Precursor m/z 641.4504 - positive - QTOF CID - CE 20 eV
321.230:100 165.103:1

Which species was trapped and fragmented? [2M+H]+
Molecular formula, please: C17H28N4O2
Structural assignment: Cc1nn(C(C)(C)C)cc1C(=O)N1CCN(C)C2(CCOC2)C1
